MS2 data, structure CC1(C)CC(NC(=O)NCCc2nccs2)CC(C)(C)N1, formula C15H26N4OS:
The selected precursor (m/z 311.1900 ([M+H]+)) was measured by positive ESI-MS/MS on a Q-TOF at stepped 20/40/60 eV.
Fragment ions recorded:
strong (>30%): 183.1503
medium (5-30%): 100.0222 112.0223 129.0488 155.0281 311.1907
weak (<5%): 81.0708 84.0818 110.0608 123.1175
Ion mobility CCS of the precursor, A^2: 174.1
